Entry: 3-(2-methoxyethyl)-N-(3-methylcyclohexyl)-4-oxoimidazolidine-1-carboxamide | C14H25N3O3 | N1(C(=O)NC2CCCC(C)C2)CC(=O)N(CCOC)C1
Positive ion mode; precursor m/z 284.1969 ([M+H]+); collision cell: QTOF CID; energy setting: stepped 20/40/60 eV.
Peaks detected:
intense, >30%:
145.0973	113.0712	88.0762
moderate, 5-30%:
197.1277
faint, <5%:
85.0534
CCS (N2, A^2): 175.0
